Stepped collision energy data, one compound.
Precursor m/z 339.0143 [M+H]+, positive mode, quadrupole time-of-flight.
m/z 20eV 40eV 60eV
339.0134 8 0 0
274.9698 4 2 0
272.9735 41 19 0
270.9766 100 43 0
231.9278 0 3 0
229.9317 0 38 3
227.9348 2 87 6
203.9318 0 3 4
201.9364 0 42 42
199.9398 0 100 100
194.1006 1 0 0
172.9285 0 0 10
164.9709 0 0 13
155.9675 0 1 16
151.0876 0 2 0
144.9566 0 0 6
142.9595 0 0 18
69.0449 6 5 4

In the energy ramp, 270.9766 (C10H8ClN2OS2+) starts as the base peak and 199.9398 (C7H3ClNS2+) ends as it.
Which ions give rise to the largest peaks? 270.9766 C10H8ClN2OS2+, 227.9348 C8H3ClNOS2+, 199.9398 C7H3ClNS2+, 164.9709 C7H3NS2+
Top-ranked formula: C13H11ClN4OS2
Canonical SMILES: O=C(NCCn1ccnc1)c1cnc(-c2ccc(Cl)s2)s1
Name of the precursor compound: 2-(5-chlorothiophen-2-yl)-N-[2-(1H-imidazol-1-yl)ethyl]-1,3-thiazole-5-carboxamide
